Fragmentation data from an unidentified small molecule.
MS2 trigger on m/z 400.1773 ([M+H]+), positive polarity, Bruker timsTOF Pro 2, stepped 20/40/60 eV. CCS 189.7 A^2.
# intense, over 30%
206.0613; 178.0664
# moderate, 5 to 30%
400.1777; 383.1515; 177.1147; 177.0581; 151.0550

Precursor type [M+H]+; M(neutral) = 400.1773 - 1.0073 = 399.1700 Da.
Taking C23H21N5O2 from the 87 candidates at 10 ppm (+1.2 ppm error, RDBE 16).
Which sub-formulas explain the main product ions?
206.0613 C14H8NO+, loss of C9H14N4O
178.0664 C13H8N+, loss of C10H14N4O2
177.1147 C9H13N4+, loss of C14H9NO2
177.0581 C13H7N+, loss of C10H15N4O2
151.0550 C12H7+, loss of C11H15N5O2
Cleaved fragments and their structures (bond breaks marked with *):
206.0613 *C(=O)c1ccccc1-c1ccccc1C#N
178.0664 *c1ccccc1-c1ccccc1C#N
177.0581 *c1ccccc1-c1ccccc1C#N
151.0550 *c1ccccc1-c1ccccc1*
Best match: 3-(1-{2'-cyano-[1,1'-biphenyl]-2-carbonyl}piperidin-3-yl)-1H-pyrazole-4-carboxamide (C23H21N5O2), SMILES NC(=O)c1c[nH]nc1C1CCCN(C(=O)c2ccccc2-c2ccccc2C#N)C1
